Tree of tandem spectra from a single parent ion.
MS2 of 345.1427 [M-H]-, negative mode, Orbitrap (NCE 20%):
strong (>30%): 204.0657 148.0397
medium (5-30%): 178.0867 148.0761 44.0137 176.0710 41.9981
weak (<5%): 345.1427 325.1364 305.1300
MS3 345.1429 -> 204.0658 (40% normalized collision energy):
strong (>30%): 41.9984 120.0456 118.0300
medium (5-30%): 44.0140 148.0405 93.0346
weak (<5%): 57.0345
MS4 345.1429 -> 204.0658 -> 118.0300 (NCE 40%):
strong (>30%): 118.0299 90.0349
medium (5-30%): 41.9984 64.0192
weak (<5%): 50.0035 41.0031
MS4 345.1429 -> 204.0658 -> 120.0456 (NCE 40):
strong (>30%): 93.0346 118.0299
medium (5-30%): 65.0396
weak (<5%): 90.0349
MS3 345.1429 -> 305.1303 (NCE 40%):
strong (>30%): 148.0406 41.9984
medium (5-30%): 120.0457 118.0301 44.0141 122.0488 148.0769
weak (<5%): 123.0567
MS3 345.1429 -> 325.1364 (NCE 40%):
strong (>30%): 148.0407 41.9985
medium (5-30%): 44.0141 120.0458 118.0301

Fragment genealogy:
C16H20F3N2O3- -(C5H10F3N)-> C11H10NO3- -(C4H6O2)-> C7H4NO-
C16H20F3N2O3- -(C5H10F3N)-> C11H10NO3- -(C4H4O2)-> C7H6NO-
C16H20F3N2O3- -(F2H2)-> C16H18FN2O3-
C16H20F3N2O3- -(FH)-> C16H19F2N2O3-
FORMULA	C16H21F3N2O3
SMILES	CC(C)C(NC(=O)NC1c2ccccc2OCC1CO)C(F)(F)F
